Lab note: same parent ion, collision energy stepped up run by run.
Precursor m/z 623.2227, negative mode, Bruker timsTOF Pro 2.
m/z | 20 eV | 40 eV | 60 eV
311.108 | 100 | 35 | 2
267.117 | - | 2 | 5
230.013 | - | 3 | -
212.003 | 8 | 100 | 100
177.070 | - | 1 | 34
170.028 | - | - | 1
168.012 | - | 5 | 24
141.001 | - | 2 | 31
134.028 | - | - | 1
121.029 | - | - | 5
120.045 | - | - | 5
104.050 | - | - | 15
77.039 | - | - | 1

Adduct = [2M-H]-
Fragments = 212.003 C8H6NO4S-; 177.070 C6H13N2O2S-; 168.012 C7H6NO2S-; 104.050 C7H6N-
Formula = C14H20N2O4S
Smiles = CCN(CC1CC1)S(=O)(=O)NCc1cccc(C(=O)O)c1
